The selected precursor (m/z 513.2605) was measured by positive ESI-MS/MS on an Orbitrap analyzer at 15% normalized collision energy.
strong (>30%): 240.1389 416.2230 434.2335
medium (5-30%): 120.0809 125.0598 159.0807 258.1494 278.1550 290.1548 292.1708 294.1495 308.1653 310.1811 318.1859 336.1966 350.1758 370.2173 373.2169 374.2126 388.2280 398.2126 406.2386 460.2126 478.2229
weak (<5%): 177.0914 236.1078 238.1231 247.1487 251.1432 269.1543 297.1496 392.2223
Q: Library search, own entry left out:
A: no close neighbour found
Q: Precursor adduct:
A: [M+NH4]+
Q: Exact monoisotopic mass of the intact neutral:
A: 495.2257
Q: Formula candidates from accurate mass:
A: C21H39ClFN5OS2 (-0.4 ppm), C24H29F4N5O2 (+1.9 ppm), C28H33NO7 (+2.0 ppm), C19H35F5N3O4P (-3.8 ppm), C18H39FNO11P (+4.4 ppm); 103 CHNOPSFCl formulas within 5 ppm
Q: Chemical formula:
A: C28H33NO7
Q: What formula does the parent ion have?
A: C28H37N2O7+
Q: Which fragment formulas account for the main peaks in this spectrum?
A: 478.2229 C28H32NO6+; 460.2126 C28H30NO5+; 434.2335 C27H32NO4+; 416.2230 C27H30NO3+; 406.2386 C26H32NO3+; 350.1758 C22H24NO3+; 120.0809 C8H10N+
Q: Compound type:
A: Alkaloids and derivatives / Cytochalasans
Q: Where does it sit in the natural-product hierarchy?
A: Alkaloids; Pseudoalkaloids
Q: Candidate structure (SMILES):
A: c1(CC2NC(=O)C34OC(=O)OC=CC(C)(O)C(=O)C(C)CC=CC3C3OC3(C)C(C)C24)ccccc1
Q: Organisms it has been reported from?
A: Mariannaea elegans, Aspergillus flavipes and others
